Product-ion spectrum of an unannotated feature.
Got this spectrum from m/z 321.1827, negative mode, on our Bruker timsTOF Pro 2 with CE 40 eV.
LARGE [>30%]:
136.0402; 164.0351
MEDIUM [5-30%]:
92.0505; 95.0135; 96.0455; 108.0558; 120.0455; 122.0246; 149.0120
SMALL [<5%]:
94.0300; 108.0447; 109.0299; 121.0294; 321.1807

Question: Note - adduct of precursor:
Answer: [M-H]-
Question: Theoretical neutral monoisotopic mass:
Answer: 322.1893
Question: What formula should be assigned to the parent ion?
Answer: C17H25N2O4-
Question: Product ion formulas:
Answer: 164.0351 C8H6NO3-; 149.0120 C7H3NO3-; 136.0402 C7H6NO2-; 122.0246 C6H4NO2-; 120.0455 C7H6NO-; 96.0455 C5H6NO-; 95.0135 C5H3O2-; 92.0505 C6H6N-
Question: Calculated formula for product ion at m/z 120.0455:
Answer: C7H6NO-
Question: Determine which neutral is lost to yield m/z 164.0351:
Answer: C9H19NO
Question: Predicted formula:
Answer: C17H26N2O4
Question: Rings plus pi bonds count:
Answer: 6
Question: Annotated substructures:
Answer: amide; phenol; methoxy; pyridine
Question: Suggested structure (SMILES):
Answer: COCCC1CCCCN(C(=O)Cn2c(C)cc(O)cc2=O)C1
